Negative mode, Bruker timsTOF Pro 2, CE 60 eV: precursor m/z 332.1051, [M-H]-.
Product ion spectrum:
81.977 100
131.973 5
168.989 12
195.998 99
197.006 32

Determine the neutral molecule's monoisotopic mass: 333.1123
Can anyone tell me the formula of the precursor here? C14H17F3N3OS-
Write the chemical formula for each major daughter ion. 195.998 C7H3FN3OS-, 131.973 C4F2NS-
Give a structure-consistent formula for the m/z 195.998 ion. C7H3FN3OS-
Loss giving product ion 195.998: C7H14F2
Neutral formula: C14H18F3N3OS
DBE: 6
Which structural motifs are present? urea; thiazole; trifluoromethyl
Structure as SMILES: CN(Cc1nc(C(F)(F)F)cs1)C(=O)NCC1CC=CCC1
